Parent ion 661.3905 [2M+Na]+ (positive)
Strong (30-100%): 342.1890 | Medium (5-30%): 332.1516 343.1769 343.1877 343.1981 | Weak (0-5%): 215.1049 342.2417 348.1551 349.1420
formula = C16H25N5O2
smiles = CC(=O)Nc1c[nH]nc1C1CCCN(CC(=O)N(C)C2CC2)C1
instrument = Bruker timsTOF Pro 2
collision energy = 40 eV
ccs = 249.6
